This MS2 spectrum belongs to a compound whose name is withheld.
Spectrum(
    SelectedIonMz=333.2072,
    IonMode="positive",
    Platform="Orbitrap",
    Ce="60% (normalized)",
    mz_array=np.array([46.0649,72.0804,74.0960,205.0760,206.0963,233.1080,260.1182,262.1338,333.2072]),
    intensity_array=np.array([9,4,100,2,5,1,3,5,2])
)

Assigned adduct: [M+H]+. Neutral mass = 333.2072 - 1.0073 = 332.1999 Da.
The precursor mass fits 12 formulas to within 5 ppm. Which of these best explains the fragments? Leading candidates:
C13H25F5N4 0.0 ppm, 96%
C21H24N4 -0.5 ppm, 96%
C11H22F2N10 +0.7 ppm, 96%
Result: C21H24N4 (-0.5 ppm, RDBE 12). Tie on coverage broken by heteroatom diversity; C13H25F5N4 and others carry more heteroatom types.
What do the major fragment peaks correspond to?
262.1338 C17H16N3+, loss of C4H9N
206.0963 C15H12N+, loss of C6H13N3
74.0960 C4H12N+, loss of C17H13N3
72.0804 C4H10N+, loss of C17H15N3
46.0649 C2H8N+, loss of C19H17N3
Interpreted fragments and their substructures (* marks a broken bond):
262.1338 *C=Nc1nc2c(c(-c3ccccc3)c1C#N)CCCC2
206.0963 *c1nc2c(c(-c3ccccc3)c1*)CCCC2
74.0960 *N(CC)CC
72.0804 *N(CC)CC
Top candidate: N'-(3-cyano-4-phenyl-5,6,7,8-tetrahydro-2-quinolinyl)-N,N-diethylimidoformamide, C21H24N4, SMILES CCN(C=Nc1nc2c(c(-c3ccccc3)c1C#N)CCCC2)CC
